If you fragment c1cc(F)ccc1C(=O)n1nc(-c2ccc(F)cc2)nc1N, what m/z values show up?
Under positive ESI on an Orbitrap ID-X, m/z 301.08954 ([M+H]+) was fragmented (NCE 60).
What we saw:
HIGH (> 30 %) | 123.02385
MID (5–30 %) | 113.03943 / 123.03476
